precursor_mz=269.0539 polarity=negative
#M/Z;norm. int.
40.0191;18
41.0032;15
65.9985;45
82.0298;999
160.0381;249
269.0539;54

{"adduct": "[M-H]-", "candidate_formulas": "C11H20Cl2OS (-0.1 ppm), C10H6N8O2 (-0.7 ppm), C12H9F3N2O2 (-1.6 ppm), C7H15N2O7P (-1.9 ppm), C15H8F2N2O (+2.6 ppm); 16 CHNOPSFCl formulas within 5 ppm", "formula": "C12H9F3N2O2", "precursor_ion": "C12H8F3N2O2-", "fragments": "160.0381 C7H5F3N-, 82.0298 C4H4NO-, 65.9985 C3NO-", "class": "Benzene and substituted derivatives / Anilides", "smiles": "Cc1oncc1C(=O)Nc1ccc(C(F)(F)F)cc1", "name": "leflunomide", "instrument": "Orbitrap ID-X", "collision_energy": "NCE 30%"}
